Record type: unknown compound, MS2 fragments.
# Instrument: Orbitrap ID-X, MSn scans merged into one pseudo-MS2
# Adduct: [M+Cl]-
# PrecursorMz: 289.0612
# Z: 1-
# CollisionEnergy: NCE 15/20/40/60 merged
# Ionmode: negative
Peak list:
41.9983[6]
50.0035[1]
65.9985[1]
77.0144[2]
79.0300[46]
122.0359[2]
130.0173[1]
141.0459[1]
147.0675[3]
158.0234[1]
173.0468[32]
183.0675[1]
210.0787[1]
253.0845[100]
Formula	C12H10N6O
Smiles	Cc1nc2ccc(NC(=O)c3cncnc3)cn2n1
Name	N-{2-methyl-[1,2,4]triazolo[1,5-a]pyridin-6-yl}pyrimidine-5-carboxamide
